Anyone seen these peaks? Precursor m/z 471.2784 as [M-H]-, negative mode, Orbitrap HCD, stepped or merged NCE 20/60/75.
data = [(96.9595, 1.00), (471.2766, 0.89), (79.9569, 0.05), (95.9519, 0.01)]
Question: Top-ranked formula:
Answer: C25H44O6S
Question: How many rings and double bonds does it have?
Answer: 4
Question: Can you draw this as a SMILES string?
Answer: CCC1C(O)C2C3CCC(C(C)CCOS(=O)(=O)O)C3(C)CCC2C2(C)CCC(O)CC12
